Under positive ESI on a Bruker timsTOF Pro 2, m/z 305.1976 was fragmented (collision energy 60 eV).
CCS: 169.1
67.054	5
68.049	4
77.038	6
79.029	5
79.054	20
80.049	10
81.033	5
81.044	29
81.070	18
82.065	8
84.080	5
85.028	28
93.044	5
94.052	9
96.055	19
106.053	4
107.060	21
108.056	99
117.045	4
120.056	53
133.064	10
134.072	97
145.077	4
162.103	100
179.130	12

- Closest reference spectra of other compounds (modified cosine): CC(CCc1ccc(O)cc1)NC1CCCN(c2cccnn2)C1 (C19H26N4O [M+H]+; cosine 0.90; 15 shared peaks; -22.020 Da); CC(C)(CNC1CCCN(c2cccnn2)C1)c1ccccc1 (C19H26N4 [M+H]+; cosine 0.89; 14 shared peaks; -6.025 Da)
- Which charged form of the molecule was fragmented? [M+H]+
- Exact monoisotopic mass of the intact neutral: 304.1899
- Formulas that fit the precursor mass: C16H24N4O2 (+1.3 ppm), C11H25ClN8 (+4.1 ppm), C9H21FN10O (+6.4 ppm), C14H23F3N4 (+9.3 ppm), C13H28N4O2S (-9.8 ppm); 12 CHNOPSFCl formulas within 10 ppm
- Composition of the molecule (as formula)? C16H24N4O2
- What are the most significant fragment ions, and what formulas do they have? 162.103 C9H12N3+, 134.072 C7H8N3+, 120.056 C6H6N3+, 108.056 C5H6N3+, 81.044 C4H5N2+
- Groups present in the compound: amide; piperidine
- What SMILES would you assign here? O=C(CCC1CCCO1)NC1CCCN(c2cccnn2)C1
